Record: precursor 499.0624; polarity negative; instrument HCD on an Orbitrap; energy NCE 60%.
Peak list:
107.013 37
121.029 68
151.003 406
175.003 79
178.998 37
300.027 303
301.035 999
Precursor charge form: [M+Cl]-
Q: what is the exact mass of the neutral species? 464.0955
Determine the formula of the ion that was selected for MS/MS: C21H20ClO12-
Interpreted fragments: 301.035 C15H9O7-, 300.027 C15H8O7-, 175.003 C9H3O4-, 151.003 C7H3O4-, 107.013 C6H3O2-
Identify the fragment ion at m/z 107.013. C6H3O2-
Loss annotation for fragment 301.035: C6H11ClO5
Signature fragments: 151.003 = flavonoid A-ring RDA ion (1,3A-)
Candidate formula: C21H20O12
Count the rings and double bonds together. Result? 12
Class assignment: Phenylpropanoids and polyketides / Flavonoids
Structural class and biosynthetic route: Shikimates and Phenylpropanoids / Flavonoids / Flavonols
Substructures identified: phenol, alcohol, glycoside, benzene ring
Resolved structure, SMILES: O=c1c(O)c(-c2ccc(O)c(O)c2)oc2cc(OC3OC(CO)C(O)C(O)C3O)cc(O)c12
What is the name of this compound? Quercimeritrin
Which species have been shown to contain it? Salix purpurea, Salix pentandroides and others
